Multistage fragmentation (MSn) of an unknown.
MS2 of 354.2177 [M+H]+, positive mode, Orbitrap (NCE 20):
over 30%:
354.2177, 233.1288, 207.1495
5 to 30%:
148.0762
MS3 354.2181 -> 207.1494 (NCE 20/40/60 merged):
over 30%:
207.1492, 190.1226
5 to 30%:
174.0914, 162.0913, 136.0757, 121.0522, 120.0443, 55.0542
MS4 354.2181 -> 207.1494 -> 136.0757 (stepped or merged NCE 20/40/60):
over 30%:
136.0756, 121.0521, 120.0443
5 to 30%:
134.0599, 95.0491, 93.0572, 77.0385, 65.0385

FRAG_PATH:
C21H28N3O2+ -(C9H9NO)-> C12H19N2O+ -(C4H9N)-> C8H10NO+
{"formula": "C21H27N3O2", "smiles": "COc1ccccc1N1CCC(CNC(=O)c2cc3c([nH]2)CCCC3)C1"}
